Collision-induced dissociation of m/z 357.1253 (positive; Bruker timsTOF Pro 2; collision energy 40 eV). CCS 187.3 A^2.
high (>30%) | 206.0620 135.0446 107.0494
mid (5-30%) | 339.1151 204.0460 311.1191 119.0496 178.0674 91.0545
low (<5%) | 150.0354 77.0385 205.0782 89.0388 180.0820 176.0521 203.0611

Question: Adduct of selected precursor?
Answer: [M+H]+
Question: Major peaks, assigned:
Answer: 339.1151 C19H16FN2O3+; 311.1191 C18H16FN2O2+; 206.0620 C11H9FNO2+; 204.0460 C11H7FNO2+; 178.0674 C10H9FNO+; 119.0496 C8H7O+; 107.0494 C7H7O+; 91.0545 C7H7+
Question: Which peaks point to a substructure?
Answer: 91.0545 = benzyl/tropylium; 77.0385 = phenyl
Question: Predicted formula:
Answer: C19H17FN2O4
Question: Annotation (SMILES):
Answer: O=C(O)c1ccc(CNC(=O)c2cc(N3CCCC3=O)ccc2F)cc1
